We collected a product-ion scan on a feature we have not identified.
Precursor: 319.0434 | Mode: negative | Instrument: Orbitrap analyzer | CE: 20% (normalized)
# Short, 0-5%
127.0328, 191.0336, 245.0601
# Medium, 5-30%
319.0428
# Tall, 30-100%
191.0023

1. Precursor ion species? [M-H]-
2. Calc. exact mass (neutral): 320.0514
3. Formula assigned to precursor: C12H11N6OS2-
4. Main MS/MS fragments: 191.0023 C7H3N4OS-
5. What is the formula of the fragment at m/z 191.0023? C7H3N4OS-
6. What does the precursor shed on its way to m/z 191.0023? C5H8N2S
7. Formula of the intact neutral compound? C12H12N6OS2
8. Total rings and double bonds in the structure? 10
9. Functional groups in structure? amide; thioether; imidazole; thiazole; pyrimidine
10. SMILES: Cc1nc(NC(=O)CSc2ncnc3nc[nH]c23)sc1C
